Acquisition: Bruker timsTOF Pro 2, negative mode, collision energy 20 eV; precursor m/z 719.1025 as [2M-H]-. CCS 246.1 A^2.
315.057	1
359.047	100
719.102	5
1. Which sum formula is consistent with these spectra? C14H17ClN2O5S
